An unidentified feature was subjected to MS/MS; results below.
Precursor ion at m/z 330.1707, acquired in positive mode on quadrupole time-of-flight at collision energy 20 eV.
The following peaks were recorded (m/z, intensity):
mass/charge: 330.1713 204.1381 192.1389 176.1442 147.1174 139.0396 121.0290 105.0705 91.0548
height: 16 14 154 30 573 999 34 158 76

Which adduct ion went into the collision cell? [M+H]+. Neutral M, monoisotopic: 329.1627. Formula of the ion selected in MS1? C19H24NO4+. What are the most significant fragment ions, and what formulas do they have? 192.1389 C12H18NO+; 147.1174 C11H15+; 139.0396 C7H7O3+; 121.0290 C7H5O2+; 91.0548 C7H7+. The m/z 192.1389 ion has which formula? C12H18NO+. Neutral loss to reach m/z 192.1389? C7H6O3. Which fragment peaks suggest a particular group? 91.0548 = benzyl/tropylium. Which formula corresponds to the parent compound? C19H23NO4. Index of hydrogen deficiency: 9. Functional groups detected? carboxylic acid, amide, benzene ring, furan. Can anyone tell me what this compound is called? 2-methyl-5-[(3-methyl-2-phenylpentanamido)methyl]furan-3-carboxylic acid. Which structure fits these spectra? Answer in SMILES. CCC(C)C(C(=O)NCc1cc(C(=O)O)c(C)o1)c1ccccc1.
